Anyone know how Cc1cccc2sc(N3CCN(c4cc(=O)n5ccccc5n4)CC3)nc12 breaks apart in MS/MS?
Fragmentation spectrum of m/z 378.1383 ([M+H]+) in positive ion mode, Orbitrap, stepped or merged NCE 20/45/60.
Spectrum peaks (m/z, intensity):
+++ [above 30% of base peak] at m/z 191.0638 [C10H11N2S+] / 378.1380 [C20H20N5OS+].
++ [5-30%] at m/z 96.0441 / 145.0395 [C8H5N2O+] / 164.0528 / 188.0819 [C10H10N3O+] / 214.0977 [C12H12N3O+] / 234.1063 [C12H16N3S+] / 284.0857.
+ [below 5%] at m/z 150.0369 [C8H8NS+] / 160.0868 [C9H10N3+] / 186.1026 [C11H12N3+].
